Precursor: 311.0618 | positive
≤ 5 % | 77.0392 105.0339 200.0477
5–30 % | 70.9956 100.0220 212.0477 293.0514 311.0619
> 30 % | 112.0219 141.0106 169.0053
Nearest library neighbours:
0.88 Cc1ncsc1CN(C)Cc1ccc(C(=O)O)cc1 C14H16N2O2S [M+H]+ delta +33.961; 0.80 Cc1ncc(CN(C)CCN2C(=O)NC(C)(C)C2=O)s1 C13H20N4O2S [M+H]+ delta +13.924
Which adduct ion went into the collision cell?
[M+H]+
Formula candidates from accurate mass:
C14H15ClN2O2S (+0.8 ppm), C7H18Cl2FN4O2P (+5.4 ppm), C7H17F2N2O5PS (-6.0 ppm), C9H9F3N4O5 (+6.5 ppm), C10H19N2O3PS2 (-9.5 ppm); 81 CHNOPSFCl formulas within 10 ppm
Determine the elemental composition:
C14H15ClN2O2S
Give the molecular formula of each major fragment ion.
293.0514 C14H14ClN2OS+; 212.0477 C10H11ClNO2+; 169.0053 C8H6ClO2+; 141.0106 C7H6ClO+; 112.0219 C5H6NS+
SMILES:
n1cc(CN(C)Cc2ccc(C(=O)O)c(Cl)c2)sc1C
Instrument:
Bruker timsTOF Pro 2
Which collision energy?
20/40/60 eV combined
Collision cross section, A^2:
158.0
